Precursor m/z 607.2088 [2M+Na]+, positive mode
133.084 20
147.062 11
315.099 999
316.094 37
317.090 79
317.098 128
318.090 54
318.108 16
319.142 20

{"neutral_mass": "292.1091", "formula": "C14H17ClN4O", "instrument": "Bruker timsTOF Pro 2", "collision_energy": "40 eV", "ccs": "235.5"}
